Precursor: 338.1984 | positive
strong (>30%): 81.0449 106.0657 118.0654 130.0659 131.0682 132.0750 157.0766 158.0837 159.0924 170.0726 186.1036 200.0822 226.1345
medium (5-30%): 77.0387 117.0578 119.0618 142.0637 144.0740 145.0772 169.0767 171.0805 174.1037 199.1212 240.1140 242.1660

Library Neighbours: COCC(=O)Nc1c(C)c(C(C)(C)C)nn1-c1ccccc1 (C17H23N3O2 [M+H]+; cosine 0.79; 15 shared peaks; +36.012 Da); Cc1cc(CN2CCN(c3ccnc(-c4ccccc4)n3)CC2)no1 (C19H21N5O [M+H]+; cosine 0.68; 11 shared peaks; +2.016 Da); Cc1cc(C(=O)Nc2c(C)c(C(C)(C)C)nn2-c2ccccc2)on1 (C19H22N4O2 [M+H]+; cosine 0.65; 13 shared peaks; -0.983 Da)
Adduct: [M+H]+
Candidate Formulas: C19H23N5O (+2.6 ppm), C14H23F4N5 (+6.4 ppm), C17H33Cl2NO (-8.3 ppm); 22 CHNOPSFCl formulas within 10 ppm
Formula: C19H23N5O
Groups: amide, benzene ring, pyrazole
Smiles: Cc1c(C(C)(C)C)nn(-c2ccccc2)c1NC(=O)Cn1cccn1
Instrument: Bruker timsTOF Pro 2
Collision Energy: 60 eV
Ccs: 182.6
